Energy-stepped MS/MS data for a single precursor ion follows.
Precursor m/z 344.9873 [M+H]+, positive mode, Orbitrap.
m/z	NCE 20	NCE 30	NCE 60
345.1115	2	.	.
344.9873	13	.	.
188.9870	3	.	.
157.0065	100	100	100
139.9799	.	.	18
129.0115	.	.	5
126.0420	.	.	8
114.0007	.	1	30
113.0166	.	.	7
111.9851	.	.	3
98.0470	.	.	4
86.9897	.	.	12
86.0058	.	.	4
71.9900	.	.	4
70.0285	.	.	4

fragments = 157.0065 C5H5N2O2S+; 139.9799 C5H2NO2S+; 86.9897 C3H3OS+
formula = C13H10Cl2N2O3S
smiles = [nH]1c(=O)cc(CSCC(=O)c2ccc(Cl)cc2Cl)[nH]c1=O
